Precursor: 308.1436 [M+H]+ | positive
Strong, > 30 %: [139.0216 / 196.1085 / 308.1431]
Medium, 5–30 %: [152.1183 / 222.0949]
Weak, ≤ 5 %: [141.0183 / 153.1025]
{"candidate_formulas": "C10H16F3N7O (-1.7 ppm), C13H15F2N7 (+2.0 ppm), C15H21N3O2S (+2.9 ppm), C10H21F4N3OS (+7.1 ppm), C12H22F5NS (-9.7 ppm); 31 CHNOPSFCl formulas within 10 ppm", "formula": "C15H21N3O2S", "name": "1-[1-(5-ethylthiophene-2-carbonyl)piperidin-3-yl]imidazolidin-2-one", "smiles": "CCc1ccc(C(=O)N2CCCC(N3CCNC3=O)C2)s1", "instrument": "Bruker timsTOF Pro 2", "collision_energy": "20 eV", "ccs": "169.5"}
